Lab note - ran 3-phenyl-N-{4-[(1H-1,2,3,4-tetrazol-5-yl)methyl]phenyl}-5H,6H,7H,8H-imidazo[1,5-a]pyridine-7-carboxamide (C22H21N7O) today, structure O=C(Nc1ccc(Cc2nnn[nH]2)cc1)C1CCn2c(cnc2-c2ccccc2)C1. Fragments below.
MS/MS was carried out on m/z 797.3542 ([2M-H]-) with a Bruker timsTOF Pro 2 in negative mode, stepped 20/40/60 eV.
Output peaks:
343.1559 : 0.03 / 355.1569 : 0.08 / 370.1674 : 0.04 / 398.1750 : 1.00 <C22H20N7O-> / 797.3560 : 0.05
CCS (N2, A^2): 284.2
